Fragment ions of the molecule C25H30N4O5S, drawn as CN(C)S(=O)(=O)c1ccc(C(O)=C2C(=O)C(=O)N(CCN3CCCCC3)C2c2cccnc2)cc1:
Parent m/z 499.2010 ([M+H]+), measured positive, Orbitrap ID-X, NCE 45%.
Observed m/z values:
          ProductMz  relative abundance                 ion
-----------------------------------------------------------
            72.0443                   4             C3H6NO+
            84.0807                   4             C5H10N+
            86.0963                   7             C5H12N+
            98.0964                  56             C6H12N+
           108.0114                   2           C2H6NO2S+
           112.1120                  53             C7H14N+
           127.1229                   3            C7H15N2+
           148.0757                  10            C9H10NO+
           202.0737                   8
           212.0377                 100          C9H10NO3S+
           287.1631                   2
           343.0747                   5        C17H15N2O4S+
           345.0903                   6        C17H17N2O4S+
           414.1119                   8        C20H20N3O5S+
           499.2011                   4        C25H31N4O5S+
